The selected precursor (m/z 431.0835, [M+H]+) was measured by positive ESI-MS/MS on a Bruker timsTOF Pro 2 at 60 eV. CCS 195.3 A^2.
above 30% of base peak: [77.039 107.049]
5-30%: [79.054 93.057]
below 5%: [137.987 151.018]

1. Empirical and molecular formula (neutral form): C21H19ClN2O4S
2. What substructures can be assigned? amide; phenol; aniline nitrogen; sulfonamide; benzene ring; aryl chloride
3. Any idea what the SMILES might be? CN(Cc1cccc(O)c1)C(=O)c1cc(S(=O)(=O)Nc2ccccc2)ccc1Cl
